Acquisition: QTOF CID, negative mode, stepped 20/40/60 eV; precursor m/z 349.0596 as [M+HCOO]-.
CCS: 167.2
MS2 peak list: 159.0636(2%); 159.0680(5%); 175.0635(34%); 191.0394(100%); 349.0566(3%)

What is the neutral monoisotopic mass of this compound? 304.0606
Candidate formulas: C12H17Cl2F3O (+1.8 ppm), C7H17ClN4O5S (+1.9 ppm), C11H11F3N4OS (+2.7 ppm); 65 CHNOPSFCl formulas within 10 ppm
Which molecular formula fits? C11H11F3N4OS
Which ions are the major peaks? 191.0394 C8H7N4S-; 159.0680 C8H7N4-
Substructure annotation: alcohol, thioether, pyridine, trifluoromethyl
Canonical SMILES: Cn1c(SCC(O)C(F)(F)F)nnc1-c1cccnc1
